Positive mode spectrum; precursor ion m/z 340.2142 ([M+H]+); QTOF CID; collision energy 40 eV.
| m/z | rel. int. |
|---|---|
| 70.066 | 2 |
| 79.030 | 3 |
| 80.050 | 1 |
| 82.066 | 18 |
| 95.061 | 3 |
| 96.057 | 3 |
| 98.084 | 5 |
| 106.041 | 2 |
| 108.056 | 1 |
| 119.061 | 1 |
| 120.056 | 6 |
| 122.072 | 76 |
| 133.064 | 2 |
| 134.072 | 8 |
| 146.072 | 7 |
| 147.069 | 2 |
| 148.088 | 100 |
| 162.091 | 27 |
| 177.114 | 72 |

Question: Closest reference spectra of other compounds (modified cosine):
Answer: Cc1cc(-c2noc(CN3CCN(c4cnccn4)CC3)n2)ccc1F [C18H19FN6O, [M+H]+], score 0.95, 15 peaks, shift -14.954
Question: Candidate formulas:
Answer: C16H26FN5O2 (-0.4 ppm), C19H25N5O (+3.0 ppm), C11H29N7O3S (+4.9 ppm), C16H29N5OS (-7.0 ppm); 21 CHNOPSFCl formulas within 10 ppm
Question: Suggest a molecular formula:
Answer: C19H25N5O
Question: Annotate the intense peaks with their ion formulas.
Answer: 177.114 C9H13N4+, 162.091 C10H12NO+, 148.088 C8H10N3+, 122.072 C6H8N3+, 82.066 C5H8N+
Question: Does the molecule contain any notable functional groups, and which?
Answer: amide, tertiary amine, benzene ring, piperazine
Question: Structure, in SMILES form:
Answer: C(=O)(CN1CCN(c2cnccn2)CC1)Nc1c(C)cc(C)cc1C
